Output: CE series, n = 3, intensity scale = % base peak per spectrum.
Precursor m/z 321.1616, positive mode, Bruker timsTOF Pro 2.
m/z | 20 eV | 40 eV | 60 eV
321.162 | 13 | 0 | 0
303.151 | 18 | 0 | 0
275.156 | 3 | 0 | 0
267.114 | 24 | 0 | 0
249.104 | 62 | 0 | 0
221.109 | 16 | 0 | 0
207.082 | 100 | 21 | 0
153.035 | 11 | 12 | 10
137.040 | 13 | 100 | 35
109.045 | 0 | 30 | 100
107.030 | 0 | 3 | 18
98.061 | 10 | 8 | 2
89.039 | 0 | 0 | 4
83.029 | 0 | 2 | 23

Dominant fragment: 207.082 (C12H12FO2+) at low energy, 109.045 (C7H6F+) at high energy.
- What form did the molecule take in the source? [M+H]+
- Which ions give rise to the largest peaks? 303.151 C17H20FN2O2+; 267.114 C13H16FN2O3+; 249.104 C13H14FN2O2+; 221.109 C12H14FN2O+; 207.082 C12H12FO2+; 153.035 C8H6FO2+; 137.040 C8H6FO+; 109.045 C7H6F+
- Which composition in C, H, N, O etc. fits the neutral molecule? C17H21FN2O3
- Any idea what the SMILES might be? CN1CCC(NC(=O)c2ccc(F)c(COCC3CC3)c2)C1=O
